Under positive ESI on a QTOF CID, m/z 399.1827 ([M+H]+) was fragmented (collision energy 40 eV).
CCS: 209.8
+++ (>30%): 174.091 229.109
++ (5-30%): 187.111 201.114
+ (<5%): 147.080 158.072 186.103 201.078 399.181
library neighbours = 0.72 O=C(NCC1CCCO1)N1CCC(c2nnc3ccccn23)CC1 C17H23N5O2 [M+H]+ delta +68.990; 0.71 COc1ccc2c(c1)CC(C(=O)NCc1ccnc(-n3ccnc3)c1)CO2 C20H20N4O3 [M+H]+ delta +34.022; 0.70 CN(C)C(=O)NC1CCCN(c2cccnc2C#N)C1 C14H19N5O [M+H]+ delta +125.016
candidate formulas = C24H22N4O2 (+2.9 ppm), C20H27FO7 (+3.4 ppm), C20H28ClFN2O3 (-4.6 ppm); 104 CHNOPSFCl formulas within 10 ppm
formula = C24H22N4O2
fragments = 229.109 C12H13N4O+, 201.114 C11H13N4+, 201.078 C10H9N4O+
groups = amide, benzene ring
smiles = CC(Oc1ccc(-c2ccccc2)cc1)C(=O)Nc1cccc(-c2nncn2C)c1
